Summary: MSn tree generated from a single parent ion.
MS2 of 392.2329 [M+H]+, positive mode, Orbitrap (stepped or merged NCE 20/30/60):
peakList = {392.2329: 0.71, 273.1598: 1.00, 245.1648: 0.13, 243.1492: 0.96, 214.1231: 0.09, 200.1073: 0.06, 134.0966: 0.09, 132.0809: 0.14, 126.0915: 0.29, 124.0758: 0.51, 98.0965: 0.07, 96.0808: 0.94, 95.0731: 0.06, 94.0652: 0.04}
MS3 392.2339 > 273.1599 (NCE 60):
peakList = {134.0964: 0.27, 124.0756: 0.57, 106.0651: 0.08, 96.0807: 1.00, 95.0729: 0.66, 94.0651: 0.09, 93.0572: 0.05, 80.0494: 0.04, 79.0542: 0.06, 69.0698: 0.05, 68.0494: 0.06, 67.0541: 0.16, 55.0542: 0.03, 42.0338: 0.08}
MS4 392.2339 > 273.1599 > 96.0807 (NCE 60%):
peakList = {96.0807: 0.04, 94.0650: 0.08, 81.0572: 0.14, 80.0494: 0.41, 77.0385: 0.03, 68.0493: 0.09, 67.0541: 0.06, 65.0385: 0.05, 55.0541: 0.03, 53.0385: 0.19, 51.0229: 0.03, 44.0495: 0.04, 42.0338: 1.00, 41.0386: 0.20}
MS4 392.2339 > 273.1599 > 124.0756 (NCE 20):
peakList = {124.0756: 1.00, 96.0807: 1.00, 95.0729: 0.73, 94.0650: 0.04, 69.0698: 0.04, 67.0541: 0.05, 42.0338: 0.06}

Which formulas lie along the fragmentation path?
C24H30N3O2+ -(C8H9N)-> C16H21N2O2+ -(C10H11NO2)-> C6H10N+
C24H30N3O2+ -(C8H9N)-> C16H21N2O2+ -(C9H11NO)-> C7H10NO+
- Give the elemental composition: C24H29N3O2
- Can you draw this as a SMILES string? C1CN(CC(=O)Nc2cc(C)cc(C)c2)CCC1C(=O)N1CCc2ccccc21
